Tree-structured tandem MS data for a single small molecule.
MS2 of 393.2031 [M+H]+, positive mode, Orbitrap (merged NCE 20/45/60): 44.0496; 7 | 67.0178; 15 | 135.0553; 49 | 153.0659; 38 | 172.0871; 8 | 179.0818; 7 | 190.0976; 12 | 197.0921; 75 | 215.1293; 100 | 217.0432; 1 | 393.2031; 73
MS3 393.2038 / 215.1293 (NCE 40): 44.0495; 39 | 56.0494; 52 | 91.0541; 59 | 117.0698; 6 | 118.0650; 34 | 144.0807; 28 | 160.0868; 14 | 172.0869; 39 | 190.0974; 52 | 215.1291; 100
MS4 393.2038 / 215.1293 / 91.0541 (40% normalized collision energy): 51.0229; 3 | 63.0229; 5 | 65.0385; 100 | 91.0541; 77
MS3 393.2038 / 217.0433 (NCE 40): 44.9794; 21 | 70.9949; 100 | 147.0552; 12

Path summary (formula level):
C21H25N6O2+, minus C9H10N2O2 gives C12H15N4+, minus C5H8N4 gives C7H7+
1. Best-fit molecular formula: C21H24N6O2
2. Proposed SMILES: c1(C(=O)N2CCn3c(Cc4ccccc4)nnc3C2)n[nH]c2c1CC(C)OC2C
